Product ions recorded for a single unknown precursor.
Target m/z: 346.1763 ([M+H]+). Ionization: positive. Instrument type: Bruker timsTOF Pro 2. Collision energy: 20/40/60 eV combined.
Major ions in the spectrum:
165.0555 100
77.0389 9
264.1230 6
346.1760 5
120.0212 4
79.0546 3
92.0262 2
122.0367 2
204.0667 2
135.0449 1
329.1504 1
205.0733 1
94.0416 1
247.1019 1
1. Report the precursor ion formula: C18H24N3O4+
2. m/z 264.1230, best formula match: C14H18NO4+
3. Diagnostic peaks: 77.0389 = phenyl
4. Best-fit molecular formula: C18H23N3O4
5. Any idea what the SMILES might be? COc1cc(CNC2CCCOC2c2cnn(C)c2)cc2c1OCO2
